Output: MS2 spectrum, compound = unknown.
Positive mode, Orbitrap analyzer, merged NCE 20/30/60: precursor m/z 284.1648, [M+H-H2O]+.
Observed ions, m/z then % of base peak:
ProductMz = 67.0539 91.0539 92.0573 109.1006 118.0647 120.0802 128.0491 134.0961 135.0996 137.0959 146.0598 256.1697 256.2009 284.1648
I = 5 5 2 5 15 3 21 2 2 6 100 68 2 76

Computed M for [M+H-H2O]+: 284.1648 + 17.0033 = 301.1681
5 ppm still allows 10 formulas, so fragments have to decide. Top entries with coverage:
C18H23NO3 +1.0 ppm, 97%
C8H21F2N7O3 +2.3 ppm, 81%
C15H24FNO4 -2.8 ppm, 46%
C13H24ClN5O +3.8 ppm, 57%
C12H24N5O2P +4.4 ppm, 60%
Given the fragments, C18H23NO3 is the most plausible formula (+1.0 ppm; RDBE 8).
Annotated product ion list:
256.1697 C17H22NO+, loss of carbon monoxide (CO)
146.0598 C9H8NO+, loss of C9H14O
137.0959 C9H13O+, loss of C9H9NO
128.0491 C9H6N+, loss of C9H16O2
118.0647 C8H8N+, loss of C10H14O2
109.1006 C8H13+, loss of C10H9NO2
91.0539 C7H7+, loss of C11H15NO2; benzyl/tropylium
Explained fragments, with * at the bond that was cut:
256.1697 *C1(C)CCC(C(=O)N2CCc3ccccc32)C1(C)C
146.0598 *C(=O)N1CCc2ccccc21
118.0647 *N1CCc2ccccc21
109.1006 *C1CCC(*)(C)C1(C)C
Assigned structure CC1(C(=O)O)CCC(C(=O)N2CCc3ccccc32)C1(C)C; molecular formula C18H23NO3.
